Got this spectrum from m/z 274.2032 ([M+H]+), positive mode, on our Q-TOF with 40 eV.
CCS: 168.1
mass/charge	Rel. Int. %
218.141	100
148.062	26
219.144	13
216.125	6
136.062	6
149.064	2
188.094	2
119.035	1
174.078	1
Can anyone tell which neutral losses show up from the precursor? C4H8 (butene) to 218.141
Proposed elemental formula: C15H23N5
Deduced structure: CC1CCN(c2ncnc3c2cnn3C(C)(C)C)CC1
